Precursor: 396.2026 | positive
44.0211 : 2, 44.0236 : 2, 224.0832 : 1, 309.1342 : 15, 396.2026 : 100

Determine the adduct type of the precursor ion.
[M+H]+
Elemental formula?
C21H25N5O3
Which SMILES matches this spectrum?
O=C(Cn1c(=O)n(-c2ccccc2)c2ncccc21)NCCCN1CCOCC1
Q: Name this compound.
N-[3-(MORPHOLIN-4-YL)PROPYL]-2-{2-OXO-3-PHENYL-1H,2H,3H-IMIDAZO[4,5-B]PYRIDIN-1-YL}ACETAMIDE
Instrument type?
Orbitrap ID-X
Collision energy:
NCE 20
